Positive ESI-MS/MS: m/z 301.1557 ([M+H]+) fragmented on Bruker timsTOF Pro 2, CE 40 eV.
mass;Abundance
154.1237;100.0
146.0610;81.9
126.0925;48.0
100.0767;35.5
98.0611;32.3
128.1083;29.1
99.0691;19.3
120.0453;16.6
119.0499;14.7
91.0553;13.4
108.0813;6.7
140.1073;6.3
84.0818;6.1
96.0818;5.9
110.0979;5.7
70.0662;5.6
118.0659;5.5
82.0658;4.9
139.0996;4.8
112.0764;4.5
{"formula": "C17H20N2O3", "groups": "amide, nitrile, benzene ring, morpholine", "smiles": "CC(Oc1ccccc1C#N)C(=O)N1CCOC2CCCC21"}
